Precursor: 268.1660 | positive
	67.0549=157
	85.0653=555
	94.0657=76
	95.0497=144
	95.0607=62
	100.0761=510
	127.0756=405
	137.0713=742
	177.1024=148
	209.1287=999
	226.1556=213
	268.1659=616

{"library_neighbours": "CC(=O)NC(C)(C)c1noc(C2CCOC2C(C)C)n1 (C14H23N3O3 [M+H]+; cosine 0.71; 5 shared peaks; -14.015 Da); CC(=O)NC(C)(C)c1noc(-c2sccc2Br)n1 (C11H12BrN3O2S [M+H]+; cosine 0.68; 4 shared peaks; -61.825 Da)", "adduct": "[M+H]+", "formula": "C13H21N3O3", "precursor_ion": "C13H22N3O3+", "fragments": "226.1556 C11H20N3O2+; 209.1287 C11H17N2O2+; 137.0713 C7H9N2O+; 100.0761 C5H10NO+; 85.0653 C5H9O+", "smiles": "COCCC1(c2nc(C(C)(C)NC(C)=O)no2)CC1", "instrument": "Bruker timsTOF Pro 2", "collision_energy": "20/40/60 eV combined", "ccs": "159.5"}
